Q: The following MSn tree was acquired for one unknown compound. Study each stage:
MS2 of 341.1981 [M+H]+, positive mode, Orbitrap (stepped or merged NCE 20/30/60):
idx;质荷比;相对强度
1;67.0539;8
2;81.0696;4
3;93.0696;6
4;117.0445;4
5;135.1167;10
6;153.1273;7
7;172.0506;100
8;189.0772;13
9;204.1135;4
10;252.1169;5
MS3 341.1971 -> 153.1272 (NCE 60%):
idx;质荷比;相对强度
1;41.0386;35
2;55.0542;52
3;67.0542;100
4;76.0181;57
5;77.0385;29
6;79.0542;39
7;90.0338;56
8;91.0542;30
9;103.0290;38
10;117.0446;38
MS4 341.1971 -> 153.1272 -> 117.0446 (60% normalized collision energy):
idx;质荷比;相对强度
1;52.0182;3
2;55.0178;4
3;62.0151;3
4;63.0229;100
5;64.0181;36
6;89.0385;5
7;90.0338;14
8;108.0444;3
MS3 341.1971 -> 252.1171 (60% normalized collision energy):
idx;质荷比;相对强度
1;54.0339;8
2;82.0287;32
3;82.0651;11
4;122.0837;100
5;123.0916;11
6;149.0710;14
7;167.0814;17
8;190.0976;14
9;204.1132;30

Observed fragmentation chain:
C19H25N4O2+ -(C9H8N4O)-> C10H17O+
1. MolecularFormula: C19H24N4O2
2. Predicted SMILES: C1(NC(=O)c2cccnc2-n2cccn2)CCOC2(CCCCC2)C1
